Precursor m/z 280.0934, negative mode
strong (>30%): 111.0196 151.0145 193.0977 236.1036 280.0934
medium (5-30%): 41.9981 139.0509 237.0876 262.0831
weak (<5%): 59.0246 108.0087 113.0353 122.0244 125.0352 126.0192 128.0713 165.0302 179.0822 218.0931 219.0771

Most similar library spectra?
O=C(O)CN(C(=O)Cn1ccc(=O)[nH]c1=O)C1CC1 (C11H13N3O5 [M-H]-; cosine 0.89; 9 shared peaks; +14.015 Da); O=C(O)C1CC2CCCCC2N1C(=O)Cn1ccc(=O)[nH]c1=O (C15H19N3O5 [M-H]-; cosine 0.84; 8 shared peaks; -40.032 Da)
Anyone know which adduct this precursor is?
[M-H]-
Which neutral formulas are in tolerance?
C7H16ClN7O3 (+1.3 ppm), C12H15N3O5 (-1.8 ppm), C12H18ClF2NO2 (+4.5 ppm); 12 CHNOPSFCl formulas within 5 ppm
Chemical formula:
C12H15N3O5
Which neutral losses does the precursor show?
H2O (water) to 262.0831, CO2 (carbon dioxide) to 236.1036
Signature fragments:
41.9981 = cyanate
Structure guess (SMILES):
O=C(O)CN(CC1CC1)C(=O)Cn1ccc(=O)[nH]c1=O
Which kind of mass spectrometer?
Orbitrap ID-X
Which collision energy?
NCE 20%
